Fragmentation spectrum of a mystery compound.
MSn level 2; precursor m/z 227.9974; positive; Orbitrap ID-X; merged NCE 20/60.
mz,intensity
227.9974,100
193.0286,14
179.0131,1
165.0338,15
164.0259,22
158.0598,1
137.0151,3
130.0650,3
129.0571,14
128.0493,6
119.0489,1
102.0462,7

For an [M+H]+ ion, the uncharged species has mass 227.9974 - 1.0073 = 226.9901 Da.
Searched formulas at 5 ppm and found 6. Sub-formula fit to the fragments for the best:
C9H7ClNO2P -0.7 ppm, 99%
C10H7Cl2NO -1.5 ppm, 100%
C5H4ClF2N3O3 -3.5 ppm, 47%
Coverage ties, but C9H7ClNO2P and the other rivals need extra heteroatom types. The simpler C10H7Cl2NO is right (-1.5 ppm; RDBE 7).
Explained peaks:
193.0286 C10H8ClNO+, loss of a chlorine radical (Cl)
165.0338 C9H8ClN+, loss of CClO
164.0259 C9H7ClN+, loss of CHClO
129.0571 C9H7N+, loss of CHCl2O
128.0493 C9H6N+, loss of CH2Cl2O
Structural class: Organoheterocyclic compounds > Quinolines and derivatives > Haloquinolines
We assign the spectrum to Chlorquinaldol, formula C10H7Cl2NO, SMILES Cc1ccc2c(Cl)cc(Cl)c(O)c2n1.
